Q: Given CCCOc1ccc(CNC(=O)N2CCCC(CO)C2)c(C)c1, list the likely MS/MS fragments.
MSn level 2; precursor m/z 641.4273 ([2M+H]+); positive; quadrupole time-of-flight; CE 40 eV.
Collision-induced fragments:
| m/z | rel. int. | ion |
|---|---|---|
| 88.0402 | 39 |  |
| 142.0876 | 999 | C7H12NO2+ |
| 163.1068 | 24 |  |
| 163.1123 | 187 | C11H15O+ |
| 171.1132 | 408 | C8H15N2O2+ |
CCS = 262.4
